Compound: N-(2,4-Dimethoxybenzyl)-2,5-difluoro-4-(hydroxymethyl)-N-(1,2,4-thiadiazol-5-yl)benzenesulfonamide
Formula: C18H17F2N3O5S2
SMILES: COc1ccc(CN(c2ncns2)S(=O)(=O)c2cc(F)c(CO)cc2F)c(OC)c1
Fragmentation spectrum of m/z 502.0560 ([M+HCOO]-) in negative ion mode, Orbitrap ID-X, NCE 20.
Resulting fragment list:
{"peaks": {"44.998": 999,"57.975": 634,"191.082": 204,"246.998": 187,"456.048": 162}}
